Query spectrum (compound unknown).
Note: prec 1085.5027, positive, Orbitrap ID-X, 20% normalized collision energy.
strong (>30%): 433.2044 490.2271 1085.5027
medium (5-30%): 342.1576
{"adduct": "[M+H]+", "formula": "C51H68N14O11S", "smiles": "c1ccc(CC(NC(=O)C(Cc2cnc[nH]2)NC(=O)CNC(=O)C(NC(=O)C(C)NC(=O)C(Cc2c[nH]c3ccccc23)NC(=O)C(CCC(N)=O)NC(=O)C2CCC(=O)N2)C(C)C)C(=O)NC(CCSC)C(N)=O)cc1", "name": "litorin", "reported_from": "Litoria aurea"}
